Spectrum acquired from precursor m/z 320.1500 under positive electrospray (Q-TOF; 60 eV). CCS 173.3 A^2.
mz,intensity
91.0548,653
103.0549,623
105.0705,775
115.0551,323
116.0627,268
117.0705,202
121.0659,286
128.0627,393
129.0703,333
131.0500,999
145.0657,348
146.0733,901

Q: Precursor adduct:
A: [M+H]+
Q: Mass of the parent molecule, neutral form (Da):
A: 319.1420
Q: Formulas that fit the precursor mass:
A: C9H23ClFN5O4 (+1.5 ppm), C17H21NO5 (+2.4 ppm), C10H19ClFN9 (-2.7 ppm), C7H20ClF2N9O (-6.3 ppm), C10H21F4N5S (-8.3 ppm); 32 CHNOPSFCl formulas within 10 ppm
Q: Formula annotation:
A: C17H21NO5
Q: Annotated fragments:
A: 146.0733 C10H10O+, 145.0657 C10H9O+, 131.0500 C9H7O+, 129.0703 C10H9+, 128.0627 C10H8+, 105.0705 C8H9+, 103.0549 C8H7+, 91.0548 C7H7+
Q: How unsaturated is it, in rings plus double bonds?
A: 8
Q: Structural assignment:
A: COc1cc(C2(C(=O)N3CCOC(C(=O)O)C3)CC2)ccc1C
